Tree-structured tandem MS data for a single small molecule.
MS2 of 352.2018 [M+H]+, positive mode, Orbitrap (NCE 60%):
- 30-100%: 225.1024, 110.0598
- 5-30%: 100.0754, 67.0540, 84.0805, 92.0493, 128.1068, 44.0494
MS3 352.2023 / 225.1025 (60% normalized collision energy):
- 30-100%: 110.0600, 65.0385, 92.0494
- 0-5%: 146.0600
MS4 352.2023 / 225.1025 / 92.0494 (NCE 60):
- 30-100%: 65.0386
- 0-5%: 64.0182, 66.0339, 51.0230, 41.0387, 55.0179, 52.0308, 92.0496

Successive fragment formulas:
C21H26N3O2+, minus C7H13NO gives C14H13N2O+, minus C8H7NO gives C6H6N+
What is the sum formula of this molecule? C21H25N3O2. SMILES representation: Cc1ccc(Cc2ccccn2)cc1NC(=O)N1CCOC2(CCC2)C1.
